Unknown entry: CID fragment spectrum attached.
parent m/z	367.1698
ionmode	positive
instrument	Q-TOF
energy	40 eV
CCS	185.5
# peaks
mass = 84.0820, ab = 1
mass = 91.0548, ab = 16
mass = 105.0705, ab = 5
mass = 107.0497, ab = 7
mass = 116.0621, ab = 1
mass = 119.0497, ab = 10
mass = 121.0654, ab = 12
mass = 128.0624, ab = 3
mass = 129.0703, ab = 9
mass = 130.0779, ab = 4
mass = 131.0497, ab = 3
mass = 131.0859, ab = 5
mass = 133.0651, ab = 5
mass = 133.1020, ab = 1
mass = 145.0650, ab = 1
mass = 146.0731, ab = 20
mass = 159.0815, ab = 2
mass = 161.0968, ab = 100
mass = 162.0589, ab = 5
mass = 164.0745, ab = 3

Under [M+H]+, neutral M equals 367.1698 - 1.0073 = 366.1625 Da.
Taking C18H26N2O4S from the 75 candidates at 10 ppm (+3.3 ppm error, RDBE 7).
Explained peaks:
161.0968 C11H13O+, loss of C7H14N2O3S
146.0731 C10H10O+, loss of C8H17N2O3S
121.0654 C8H9O+, loss of C10H18N2O3S
119.0497 C8H7O+, loss of C10H20N2O3S
91.0548 C7H7+, loss of C11H20N2O4S; benzyl/tropylium
Annotated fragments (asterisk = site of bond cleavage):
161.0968 *C(c1ccc(OC)cc1)C1CC1
146.0731 *Oc1ccc(C(*)C2CC2)cc1
121.0654 *C(*)c1ccc(OC)cc1
119.0497 *C(*)c1ccc(OC)cc1
Best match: 3-cyclopropyl-1-[cyclopropyl(4-methoxyphenyl)methyl]-3-(2-methanesulfonylethyl)urea (C18H26N2O4S), SMILES COc1ccc(C(NC(=O)N(CCS(C)(=O)=O)C2CC2)C2CC2)cc1
